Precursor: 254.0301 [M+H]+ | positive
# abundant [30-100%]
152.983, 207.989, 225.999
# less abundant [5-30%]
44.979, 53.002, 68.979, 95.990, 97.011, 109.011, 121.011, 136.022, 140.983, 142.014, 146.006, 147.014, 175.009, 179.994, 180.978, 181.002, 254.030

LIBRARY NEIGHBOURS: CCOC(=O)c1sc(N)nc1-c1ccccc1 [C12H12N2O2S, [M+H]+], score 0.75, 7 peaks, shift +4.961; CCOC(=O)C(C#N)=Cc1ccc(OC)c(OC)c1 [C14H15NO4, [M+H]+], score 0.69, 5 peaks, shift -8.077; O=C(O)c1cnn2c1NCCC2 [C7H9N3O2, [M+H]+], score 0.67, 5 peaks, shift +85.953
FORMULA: C11H11NO2S2
NEUTRAL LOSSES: C2H4 (ethylene) to 225.999; C2H6O (ethanol) to 207.989
SMILES: CCOC(=O)c1c(-c2cccs2)csc1N
INSTRUMENT: Orbitrap ID-X, MSn scans merged into one pseudo-MS2
COLLISION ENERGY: merged NCE 20/30/40/60
